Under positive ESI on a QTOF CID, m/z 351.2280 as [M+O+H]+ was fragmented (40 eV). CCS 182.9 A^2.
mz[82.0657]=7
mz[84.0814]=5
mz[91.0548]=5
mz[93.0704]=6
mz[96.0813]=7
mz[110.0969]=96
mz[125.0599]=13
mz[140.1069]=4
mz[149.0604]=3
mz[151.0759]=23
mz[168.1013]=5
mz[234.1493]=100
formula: C19H30N2O3
rdbe: 6
smiles: COc1cccc(OCCNC2CCCC2N2CCC(OC)C2)c1
